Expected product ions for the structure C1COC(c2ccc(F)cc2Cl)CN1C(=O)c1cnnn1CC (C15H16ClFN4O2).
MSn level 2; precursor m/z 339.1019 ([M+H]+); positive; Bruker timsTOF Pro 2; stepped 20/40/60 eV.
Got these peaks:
70.0289:12 134.0527:5 143.0061:11 157.0217:8 161.0635:12 180.0012:8 196.0323:5 198.0165:6 214.0432:5 339.1026:100
CCS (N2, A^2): 175.2
